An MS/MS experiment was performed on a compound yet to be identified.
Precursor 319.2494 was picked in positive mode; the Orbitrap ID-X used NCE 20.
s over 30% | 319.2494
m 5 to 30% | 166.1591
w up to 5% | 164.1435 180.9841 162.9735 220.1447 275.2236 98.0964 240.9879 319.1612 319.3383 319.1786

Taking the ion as [M+H]+, the neutral mass is 319.2494 - 1.0073 = 318.2421 Da.
5 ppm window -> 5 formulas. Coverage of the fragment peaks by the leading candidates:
C18H30N4O +0.5 ppm, 80%
C18H38S2 +2.0 ppm, 0%
C15H31FN4O2 -3.1 ppm, 56%
C16H35N2O2P -4.7 ppm, 56%
Assigned: C18H30N4O; ppm error +0.5; rings + double bonds 6.
Fragment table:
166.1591 C11H20N+, loss of C7H11N3O
164.1435 C11H18N+, loss of C7H13N3O
It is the C18H30N4O compound drawn as COCc1nc(C)cc(NC2CCN(CC3CCCC3)CC2)n1.
